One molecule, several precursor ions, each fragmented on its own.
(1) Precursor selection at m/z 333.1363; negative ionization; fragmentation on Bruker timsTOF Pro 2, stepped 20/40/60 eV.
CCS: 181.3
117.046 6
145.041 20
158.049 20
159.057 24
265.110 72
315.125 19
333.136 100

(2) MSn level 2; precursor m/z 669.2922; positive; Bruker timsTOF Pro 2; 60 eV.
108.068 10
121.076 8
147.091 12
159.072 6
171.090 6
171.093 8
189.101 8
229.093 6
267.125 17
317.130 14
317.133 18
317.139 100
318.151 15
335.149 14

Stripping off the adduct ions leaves 334.1436 from 333.1363 as [M-H]-, 334.1425 from 669.2922 as [2M+H]+.
Predicted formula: C19H18N4O2. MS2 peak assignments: from the [2M+H]+ precursor, 335.149 C19H19N4O2+; 317.139 C19H17N4O+; 267.125 C15H15N4O+; 147.091 C9H11N2+; 108.068 C6H8N2+. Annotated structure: CC1CC(=O)Nc2ccccc2N1Cc1nc2ccccc2c(=O)[nH]1. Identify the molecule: 4-methyl-5-[(4-oxo-3,4-dihydroquinazolin-2-yl)methyl]-2,3,4,5-tetrahydro-1H-1,5-benzodiazepin-2-one.
